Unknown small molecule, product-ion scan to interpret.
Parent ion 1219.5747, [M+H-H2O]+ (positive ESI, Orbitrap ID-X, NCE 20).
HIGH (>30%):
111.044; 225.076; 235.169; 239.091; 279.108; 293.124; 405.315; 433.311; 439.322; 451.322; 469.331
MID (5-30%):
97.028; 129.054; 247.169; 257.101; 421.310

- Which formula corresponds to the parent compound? C58H92O28
- Enter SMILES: CC1OC(OC2C(O)COC(OC3C(C)OC(OC4C(OC(=O)C56CCC(C)(C)CC5C5=CCC7C8(C)CC(O)C(OC9OC(C(=O)O)C(O)C(O)C9O)C(C)(CO)C8C(O)CC7(C)C5(C)CC6)OCC(O)C4O)C(O)C3O)C2O)C(O)C(O)C1O
- Common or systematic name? Butyroside C
